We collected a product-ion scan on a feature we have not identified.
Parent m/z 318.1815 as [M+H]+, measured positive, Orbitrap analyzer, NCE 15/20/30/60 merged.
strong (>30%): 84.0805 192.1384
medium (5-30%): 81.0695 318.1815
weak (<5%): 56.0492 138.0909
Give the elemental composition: C17H23N3O3. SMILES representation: COc1cncc(OC2CCCN(C(=O)C3CC=CCC3)C2)n1.
